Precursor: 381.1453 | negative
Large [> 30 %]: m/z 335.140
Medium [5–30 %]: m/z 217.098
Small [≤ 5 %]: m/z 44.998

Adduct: [M+HCOO]-
Neutral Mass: 336.1474
Formula: C20H20N2O3
Precursor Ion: C21H21N2O5-
Fragments: 335.140 C20H19N2O3-; 217.098 C12H13N2O2-
Rdbe: 12
Groups: amide; benzene ring; furan
Smiles: CC(C)CC(=O)Nc1ccc(NC(=O)c2cc3ccccc3o2)cc1
Instrument: Orbitrap ID-X
Collision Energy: NCE 20%
